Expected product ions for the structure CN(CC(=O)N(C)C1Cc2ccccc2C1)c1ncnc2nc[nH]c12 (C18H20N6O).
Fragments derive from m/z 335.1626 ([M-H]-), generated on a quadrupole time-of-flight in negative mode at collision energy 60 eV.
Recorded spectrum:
173.0340 11
162.0787 4
160.0628 31
148.0624 4
146.0469 31
145.0390 15
144.0317 16
132.0436 6
119.0356 17
118.0282 100
117.0203 76
92.0254 4
90.0097 5
Collision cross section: 181.8
